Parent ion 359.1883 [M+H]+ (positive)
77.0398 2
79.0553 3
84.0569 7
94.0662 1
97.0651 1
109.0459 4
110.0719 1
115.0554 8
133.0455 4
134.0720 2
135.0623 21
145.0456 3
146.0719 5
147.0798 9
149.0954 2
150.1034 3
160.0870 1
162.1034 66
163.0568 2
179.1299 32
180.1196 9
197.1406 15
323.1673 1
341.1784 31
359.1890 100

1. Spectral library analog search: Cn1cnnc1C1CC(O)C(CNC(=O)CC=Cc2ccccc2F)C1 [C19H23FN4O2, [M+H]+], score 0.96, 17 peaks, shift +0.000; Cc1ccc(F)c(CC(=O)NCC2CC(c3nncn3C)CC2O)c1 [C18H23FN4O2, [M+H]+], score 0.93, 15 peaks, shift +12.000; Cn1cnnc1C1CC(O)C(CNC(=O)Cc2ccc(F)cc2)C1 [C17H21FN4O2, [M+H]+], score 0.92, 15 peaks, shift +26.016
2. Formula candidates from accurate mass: C19H23FN4O2 (+1.4 ppm), C11H28ClFN8S (-5.6 ppm), C10H27ClN8O4 (-9.4 ppm); 62 CHNOPSFCl formulas within 10 ppm
3. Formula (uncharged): C19H23FN4O2
4. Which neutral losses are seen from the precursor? H2O (water) to 341.1784
5. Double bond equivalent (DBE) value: 10
6. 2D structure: C(NC(=O)CC=Cc1ccc(F)cc1)C1CC(c2nncn2C)CC1O
7. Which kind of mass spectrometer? Bruker timsTOF Pro 2
8. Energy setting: 20/40/60 eV combined
9. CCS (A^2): 192.4
